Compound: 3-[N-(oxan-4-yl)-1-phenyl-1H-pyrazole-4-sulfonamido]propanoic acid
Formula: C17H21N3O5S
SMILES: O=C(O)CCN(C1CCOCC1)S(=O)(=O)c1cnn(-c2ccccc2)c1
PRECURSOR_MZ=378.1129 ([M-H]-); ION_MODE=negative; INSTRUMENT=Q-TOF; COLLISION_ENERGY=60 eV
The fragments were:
MAJOR (> 30 %): 92.050 [C6H6N-],141.046 [C9H5N2-],143.062 [C9H7N2-]. MODERATE (5–30 %): 116.051 [C8H6N-]. MINOR (≤ 5 %): 120.047 [C7H6NO-].
Collision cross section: 185.1
